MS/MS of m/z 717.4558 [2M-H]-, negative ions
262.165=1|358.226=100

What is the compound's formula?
C19H29N5O2
What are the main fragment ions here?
358.226 C19H28N5O2-
Structure, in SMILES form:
Cc1n[nH]nc1C(=O)N1CCC2(CCCC2NC(=O)CC2CC2C)CC1
Instrument:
Bruker timsTOF Pro 2
CE:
stepped 20/40/60 eV
Collision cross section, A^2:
265.0
